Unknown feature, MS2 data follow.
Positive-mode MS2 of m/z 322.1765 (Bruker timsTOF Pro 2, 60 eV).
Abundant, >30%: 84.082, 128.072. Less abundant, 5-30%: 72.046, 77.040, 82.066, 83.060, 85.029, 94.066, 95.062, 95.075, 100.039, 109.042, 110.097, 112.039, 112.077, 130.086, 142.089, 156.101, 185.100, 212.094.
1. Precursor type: [M+H]+
2. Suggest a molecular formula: C16H23N3O4
3. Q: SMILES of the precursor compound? CC1(C(=O)O)CCN(C(=O)CCc2nc(C3CCCC3)no2)C1
